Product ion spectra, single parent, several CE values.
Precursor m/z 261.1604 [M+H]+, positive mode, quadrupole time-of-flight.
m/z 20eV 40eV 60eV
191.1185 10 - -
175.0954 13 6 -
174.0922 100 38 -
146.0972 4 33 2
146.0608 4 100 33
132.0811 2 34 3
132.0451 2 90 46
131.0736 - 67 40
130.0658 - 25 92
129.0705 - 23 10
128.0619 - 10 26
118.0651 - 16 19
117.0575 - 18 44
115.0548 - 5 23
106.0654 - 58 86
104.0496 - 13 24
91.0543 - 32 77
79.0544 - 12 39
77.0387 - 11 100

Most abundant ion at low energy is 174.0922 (C11H12NO+); at high energy it is 77.0387 (C6H5+).
Formula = C15H20N2O2
Smiles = CC(C)C(=O)NCc1cccc(NC(=O)C2CC2)c1
Name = N-{3-[(2-methylpropanamido)methyl]phenyl}cyclopropanecarboxamide
